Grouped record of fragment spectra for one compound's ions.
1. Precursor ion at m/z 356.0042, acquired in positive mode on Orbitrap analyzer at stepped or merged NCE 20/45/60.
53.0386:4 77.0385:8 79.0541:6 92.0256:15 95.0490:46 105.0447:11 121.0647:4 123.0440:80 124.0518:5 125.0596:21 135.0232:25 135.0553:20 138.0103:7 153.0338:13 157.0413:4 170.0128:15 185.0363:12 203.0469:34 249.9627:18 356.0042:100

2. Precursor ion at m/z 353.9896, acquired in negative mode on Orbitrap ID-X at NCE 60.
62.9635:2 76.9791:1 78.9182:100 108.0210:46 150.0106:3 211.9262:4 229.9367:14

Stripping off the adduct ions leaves 354.9969 from 356.0042 as [M+H]+, 354.9969 from 353.9896 as [M-H]-.
{"formula": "C14H15BrNO3P", "fragments": "from the [M-H]- precursor, 229.9367 C7H6BrNOP-; 211.9262 C7H4BrNP-", "smiles": "COc1ccc(OP(C)(=O)Nc2cccc(Br)c2)cc1"}
